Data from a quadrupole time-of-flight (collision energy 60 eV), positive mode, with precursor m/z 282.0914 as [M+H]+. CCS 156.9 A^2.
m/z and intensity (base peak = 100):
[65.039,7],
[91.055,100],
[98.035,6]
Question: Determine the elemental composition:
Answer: C12H15N3O3S
Question: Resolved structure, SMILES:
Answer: CCCn1c(O)nnc1S(=O)(=O)Cc1ccccc1
